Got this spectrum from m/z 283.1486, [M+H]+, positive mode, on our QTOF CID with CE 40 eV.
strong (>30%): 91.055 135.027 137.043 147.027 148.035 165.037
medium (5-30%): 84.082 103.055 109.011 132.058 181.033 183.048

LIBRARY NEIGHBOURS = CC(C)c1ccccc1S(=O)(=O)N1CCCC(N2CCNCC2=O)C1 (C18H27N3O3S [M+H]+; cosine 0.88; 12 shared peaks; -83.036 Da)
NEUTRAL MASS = 282.1402
FORMULA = C14H22N2O2S
SMILES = c1(C(C)C)ccccc1S(=O)(=O)N1CCCC1CN
